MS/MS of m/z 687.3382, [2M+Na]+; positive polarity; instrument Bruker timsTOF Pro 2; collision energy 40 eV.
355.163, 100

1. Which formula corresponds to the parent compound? C18H24N2O4
2. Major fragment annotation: 355.163 C18H24N2NaO4+
